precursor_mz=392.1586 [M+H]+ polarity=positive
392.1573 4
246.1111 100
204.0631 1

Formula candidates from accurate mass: C20H20F3N3O2 (+1.4 ppm), C11H22N9O5P (+8.1 ppm), C16H25NO10 (+8.9 ppm), C19H28ClF2NOS (-8.9 ppm); 111 CHNOPSFCl formulas within 10 ppm
What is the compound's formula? C20H20F3N3O2
Structure, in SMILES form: CC(C)N(Cc1cc(O)cc(C(F)(F)F)c1)Cc1nnc(-c2ccccc2)o1
Q: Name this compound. 3-({[(5-phenyl-1,3,4-oxadiazol-2-yl)methyl](propan-2-yl)amino}methyl)-5-(trifluoromethyl)phenol
Instrument: Bruker timsTOF Pro 2
Which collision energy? 20 eV
CCS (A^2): 194.0
